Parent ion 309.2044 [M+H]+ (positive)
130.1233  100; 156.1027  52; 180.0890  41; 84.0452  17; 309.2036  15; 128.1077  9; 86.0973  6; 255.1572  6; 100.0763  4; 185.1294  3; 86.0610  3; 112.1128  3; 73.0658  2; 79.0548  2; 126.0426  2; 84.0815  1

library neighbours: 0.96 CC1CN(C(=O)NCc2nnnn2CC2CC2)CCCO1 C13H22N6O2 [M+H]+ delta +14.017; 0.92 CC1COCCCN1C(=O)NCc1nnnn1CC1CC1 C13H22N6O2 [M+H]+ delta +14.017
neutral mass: 308.1961
formula: C14H24N6O2
fragments: 255.1572 C10H19N6O2+, 180.0890 C7H10N5O+, 156.1027 C8H14NO2+, 130.1233 C7H16NO+, 128.1077 C7H14NO+, 100.0763 C5H10NO+, 86.0973 C5H12N+, 84.0452 C4H6NO+
smiles: CCC1CN(C(=O)NCc2nnnn2CC2CC2)CCCO1
name: N-{[1-(cyclopropylmethyl)-1H-1,2,3,4-tetrazol-5-yl]methyl}-2-ethyl-1,4-oxazepane-4-carboxamide
instrument: Bruker timsTOF Pro 2
collision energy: stepped 20/40/60 eV
ccs: 171.4
